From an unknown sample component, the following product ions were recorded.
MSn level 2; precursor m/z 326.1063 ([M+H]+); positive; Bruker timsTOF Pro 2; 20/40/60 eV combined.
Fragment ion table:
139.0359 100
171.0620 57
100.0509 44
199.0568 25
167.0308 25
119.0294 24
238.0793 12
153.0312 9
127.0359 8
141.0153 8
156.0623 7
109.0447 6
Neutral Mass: 325.0986
Precursor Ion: C13H14F2N5O3+
Fragments: 199.0568 C10H9F2O2+; 171.0620 C9H9F2O+; 167.0308 C9H5F2O+; 156.0623 C8H8F2N+; 139.0359 C8H5F2+; 119.0294 C8H4F+; 109.0447 C7H6F+
Diagnostic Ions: 109.0447 = fluorobenzyl
Formula: C13H13F2N5O3
Rdbe: 9
Groups: ester; amide; methoxy; benzene ring; aryl fluoride
Smiles: COC(=O)C(C)(NC(=O)Cn1cnnn1)c1cc(F)ccc1F
Name: methyl 2-(2,5-difluorophenyl)-2-[2-(1H-1,2,3,4-tetrazol-1-yl)acetamido]propanoate
